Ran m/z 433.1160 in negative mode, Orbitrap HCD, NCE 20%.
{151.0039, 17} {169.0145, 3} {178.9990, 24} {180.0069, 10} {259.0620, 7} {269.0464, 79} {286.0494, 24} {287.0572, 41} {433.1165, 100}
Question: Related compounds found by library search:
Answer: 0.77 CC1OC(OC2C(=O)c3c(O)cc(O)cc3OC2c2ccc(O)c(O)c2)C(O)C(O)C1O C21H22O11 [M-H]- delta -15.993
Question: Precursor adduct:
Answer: [M-H]-
Question: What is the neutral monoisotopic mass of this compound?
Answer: 434.1213
Question: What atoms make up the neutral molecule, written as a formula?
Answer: C21H22O10
Question: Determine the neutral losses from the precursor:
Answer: C6H10O4 (an anhydro-deoxyhexose) to 287.0572
Question: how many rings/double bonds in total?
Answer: 11
Question: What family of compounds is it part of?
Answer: Flavonoids / Flavonoid glycosides
Question: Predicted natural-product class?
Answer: Shikimates and Phenylpropanoids / Flavonoids / Dihydroflavonols
Question: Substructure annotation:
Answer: ketone; phenol; alcohol; glycoside; benzene ring
Question: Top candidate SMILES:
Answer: CC1OC(OC2C(=O)c3c(O)cc(O)cc3OC2c2ccc(O)cc2)C(O)C(O)C1O
Question: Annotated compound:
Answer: Isoengeletin
